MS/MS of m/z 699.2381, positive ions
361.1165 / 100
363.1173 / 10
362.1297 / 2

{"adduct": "[2M+Na]+", "formula": "C17H17F3N2O2", "instrument": "Bruker timsTOF Pro 2", "collision_energy": "60 eV", "ccs": "262.6"}
